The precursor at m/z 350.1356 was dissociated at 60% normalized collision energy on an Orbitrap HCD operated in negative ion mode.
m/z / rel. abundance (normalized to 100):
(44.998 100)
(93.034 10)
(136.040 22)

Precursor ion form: [M+HCOO]-. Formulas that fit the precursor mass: C15H19N3O4 (-0.5 ppm), C15H25ClFNS (-2.1 ppm), C10H20ClN7O2 (+2.3 ppm), C10H19F4N3O3 (+3.7 ppm), C12H20FN3O5 (-4.3 ppm); 14 CHNOPSFCl formulas within 5 ppm. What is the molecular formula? C15H19N3O4. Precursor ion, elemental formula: C16H20N3O6-. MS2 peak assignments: 136.040 C7H6NO2-; 93.034 C6H5O-. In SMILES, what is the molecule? c1cc(C(N)=O)ccc1OCC(=O)NC1C(=O)NCCC1C.
